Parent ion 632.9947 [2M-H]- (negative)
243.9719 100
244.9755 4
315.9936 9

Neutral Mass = 317.0003
Formula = C9H10F3NO4S2
Fragments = 243.9719 C6H5F3NO2S2-
Smiles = CN(CCC(=O)O)S(=O)(=O)c1ccc(C(F)(F)F)s1
Instrument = Bruker timsTOF Pro 2
Collision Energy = 40 eV
Ccs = 219.7
